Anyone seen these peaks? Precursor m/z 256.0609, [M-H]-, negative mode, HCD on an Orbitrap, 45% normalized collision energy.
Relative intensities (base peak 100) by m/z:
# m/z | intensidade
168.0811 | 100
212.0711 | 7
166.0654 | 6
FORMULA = C14H11NO4
SMILES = O=C(O)c1ccc(Nc2ccc(C(=O)O)cc2)cc1
NAME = 4,4'-Iminodibenzoic acid
